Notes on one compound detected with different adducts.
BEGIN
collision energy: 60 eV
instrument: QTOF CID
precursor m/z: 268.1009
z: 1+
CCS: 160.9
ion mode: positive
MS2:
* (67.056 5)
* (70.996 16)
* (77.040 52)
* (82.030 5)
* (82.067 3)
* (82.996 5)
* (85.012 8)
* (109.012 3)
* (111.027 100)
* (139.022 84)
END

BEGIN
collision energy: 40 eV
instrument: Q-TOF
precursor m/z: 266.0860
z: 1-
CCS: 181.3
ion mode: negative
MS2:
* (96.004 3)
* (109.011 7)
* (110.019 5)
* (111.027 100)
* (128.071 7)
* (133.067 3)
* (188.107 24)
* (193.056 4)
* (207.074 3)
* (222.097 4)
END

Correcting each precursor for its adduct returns 267.0936 from 268.1009 as [M+H]+, 267.0933 from 266.0860 as [M-H]-.
1. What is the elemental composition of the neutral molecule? C13H17NO3S
2. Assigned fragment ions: from the [M-H]- precursor, 222.097 C12H16NOS-; 128.071 C6H10NO2-; 111.027 C6H7S-; 110.019 C6H6S-; 109.011 C6H5S-
3. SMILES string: C1CN(C(=O)c2cc(C)sc2C)CCC1C(=O)O
